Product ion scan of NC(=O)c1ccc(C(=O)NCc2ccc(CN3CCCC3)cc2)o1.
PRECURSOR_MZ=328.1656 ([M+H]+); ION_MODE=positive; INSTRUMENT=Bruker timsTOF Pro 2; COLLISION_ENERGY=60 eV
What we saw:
m/z: 67.018 91.054 95.013 115.054 128.062 138.019 141.070 157.065
Intensity: 2 7 100 3 13 82 5 4
